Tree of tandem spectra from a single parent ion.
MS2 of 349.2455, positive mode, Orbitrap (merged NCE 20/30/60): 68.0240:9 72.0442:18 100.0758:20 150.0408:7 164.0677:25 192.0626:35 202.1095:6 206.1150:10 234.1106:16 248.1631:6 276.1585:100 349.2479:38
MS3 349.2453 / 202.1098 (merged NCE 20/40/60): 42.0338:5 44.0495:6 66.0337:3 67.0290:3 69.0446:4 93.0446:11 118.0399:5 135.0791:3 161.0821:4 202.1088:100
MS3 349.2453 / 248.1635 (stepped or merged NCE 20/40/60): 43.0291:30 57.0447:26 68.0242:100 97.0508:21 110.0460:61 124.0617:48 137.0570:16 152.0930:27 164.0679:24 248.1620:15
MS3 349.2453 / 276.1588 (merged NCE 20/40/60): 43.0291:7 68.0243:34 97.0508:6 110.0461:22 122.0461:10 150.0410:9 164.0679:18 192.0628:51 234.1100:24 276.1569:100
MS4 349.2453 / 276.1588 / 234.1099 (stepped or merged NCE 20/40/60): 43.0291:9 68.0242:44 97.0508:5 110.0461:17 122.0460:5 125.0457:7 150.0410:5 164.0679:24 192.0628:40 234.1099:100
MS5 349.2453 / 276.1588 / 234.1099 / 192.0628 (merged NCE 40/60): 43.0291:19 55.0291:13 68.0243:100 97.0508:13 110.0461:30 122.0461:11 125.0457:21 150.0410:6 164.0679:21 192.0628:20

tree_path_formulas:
C16H29N8O+, minus C6H17N3O gives C10H12N5+
C16H29N8O+, minus C4H11N gives C12H18N7O+, minus C3H6 gives C9H12N7O+, minus C3H6 gives C6H6N7O+
How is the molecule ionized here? [M+H]+
Predicted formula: C16H28N8O
Resolved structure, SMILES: CCN(CC)C(=O)CN(C#N)c1nc(NC(C)C)nc(NC(C)C)n1
